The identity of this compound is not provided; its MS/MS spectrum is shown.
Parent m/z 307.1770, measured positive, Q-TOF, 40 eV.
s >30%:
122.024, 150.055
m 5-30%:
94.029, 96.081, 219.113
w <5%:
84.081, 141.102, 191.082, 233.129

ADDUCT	[M+H]+
FORMULA	C15H22N4O3
SMILES	CCOc1ccc(C(=O)NC2CCN(CC(N)=O)CC2)cn1
